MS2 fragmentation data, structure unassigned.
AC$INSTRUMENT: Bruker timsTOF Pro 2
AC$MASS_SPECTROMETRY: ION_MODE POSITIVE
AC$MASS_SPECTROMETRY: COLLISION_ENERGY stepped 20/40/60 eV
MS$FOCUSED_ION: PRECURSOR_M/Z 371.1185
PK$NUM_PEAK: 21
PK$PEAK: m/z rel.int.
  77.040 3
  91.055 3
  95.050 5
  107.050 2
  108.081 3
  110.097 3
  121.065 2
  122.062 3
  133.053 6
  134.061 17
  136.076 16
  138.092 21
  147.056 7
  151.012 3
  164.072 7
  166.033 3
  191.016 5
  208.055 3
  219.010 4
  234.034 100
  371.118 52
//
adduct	[M+H]+
fragments	138.092 C8H12NO+, 136.076 C8H10NO+, 134.061 C8H8NO+
diagnostic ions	77.040 = phenyl
formula	C18H18N4O3S
smiles	COc1ccc(-c2nnc(NC(=O)N3CCCc4occc4C3)s2)cc1
